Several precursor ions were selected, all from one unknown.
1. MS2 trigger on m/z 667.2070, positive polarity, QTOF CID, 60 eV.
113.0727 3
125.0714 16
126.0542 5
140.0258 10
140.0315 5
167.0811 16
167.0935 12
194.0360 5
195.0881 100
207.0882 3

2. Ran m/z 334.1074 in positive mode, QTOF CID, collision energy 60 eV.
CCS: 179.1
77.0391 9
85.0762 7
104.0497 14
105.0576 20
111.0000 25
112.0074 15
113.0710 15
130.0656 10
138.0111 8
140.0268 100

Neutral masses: 333.0999 from 667.2070 as [2M+H]+, 333.1001 from 334.1074 as [M+H]+.
Give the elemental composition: C15H16ClN5O2. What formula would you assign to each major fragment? from the [M+H]+ precursor, 140.0268 C7H7ClN+; 112.0074 C6H5Cl+; 111.0000 C6H4Cl+; 105.0576 C7H7N+; 104.0497 C7H6N+. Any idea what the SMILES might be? Cc1c(NC(=O)C2CC(=O)N(c3ccc(Cl)cc3)C2)nnn1C. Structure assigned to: 1-(4-chlorophenyl)-N-(1,5-dimethyl-1H-1,2,3-triazol-4-yl)-5-oxopyrrolidine-3-carboxamide.
